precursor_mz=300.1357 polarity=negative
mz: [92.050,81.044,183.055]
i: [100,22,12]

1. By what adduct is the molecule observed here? [M-H]-
2. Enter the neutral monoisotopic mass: 301.1426
3. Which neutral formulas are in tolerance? C16H19N3O3 (+1.1 ppm), C9H19N9OS (-1.2 ppm), C10H25Cl2N5O (-2.1 ppm), C11H20ClN7O (+4.0 ppm), C16H19F4N (-7.9 ppm); 30 CHNOPSFCl formulas within 10 ppm
4. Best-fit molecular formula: C16H19N3O3
5. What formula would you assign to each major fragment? 183.055 C11H7N2O-; 92.050 C6H6N-; 81.044 C4H5N2-
6. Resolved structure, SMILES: Cc1c(C(=O)Nc2cccc(C(=O)O)c2)cnn1CC(C)C
7. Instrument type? Bruker timsTOF Pro 2
8. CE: 60 eV
9. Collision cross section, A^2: 198.5
